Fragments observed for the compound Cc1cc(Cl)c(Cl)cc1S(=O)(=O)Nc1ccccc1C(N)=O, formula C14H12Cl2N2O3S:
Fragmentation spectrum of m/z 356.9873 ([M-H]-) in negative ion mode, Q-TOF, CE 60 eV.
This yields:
n	M/Z	Abundance [%]	Ion
1	91.043	9	C6H5N-
2	91.973	3
3	92.051	42	C6H6N-
4	117.045	100	C7H5N2-
5	135.055	5	C7H7N2O-
6	138.995	4
7	140.957	8	C6H2ClS-
8	157.969	4
9	158.977	4	C7H5Cl2-
10	175.927	3	C6H2Cl2S-
11	176.934	98	C6H3Cl2S-
12	192.928	3	C6H3Cl2OS-
13	204.929	82	C7H3Cl2OS-
